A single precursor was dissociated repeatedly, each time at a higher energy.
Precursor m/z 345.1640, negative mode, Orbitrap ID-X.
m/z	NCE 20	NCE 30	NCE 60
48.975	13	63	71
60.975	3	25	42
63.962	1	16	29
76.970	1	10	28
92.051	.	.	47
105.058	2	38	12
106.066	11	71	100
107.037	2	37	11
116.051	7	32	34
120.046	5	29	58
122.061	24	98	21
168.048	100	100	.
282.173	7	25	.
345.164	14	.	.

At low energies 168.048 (C8H10NOS-) dominates the spectrum; 106.066 (C7H8N-) does so at high energies.
adduct: [M-H]-
fragments: 282.173 C18H22N2O-; 168.048 C8H10NOS-; 122.061 C7H8NO-; 120.046 C7H6NO-; 116.051 C8H6N-; 107.037 C6H5NO-; 106.066 C7H8N-; 105.058 C7H7N-
formula: C19H26N2O2S
smiles: c1ccc(C[S+](C)[O-])c(NC(=O)NC2CC3CC2C2CCCC32)c1
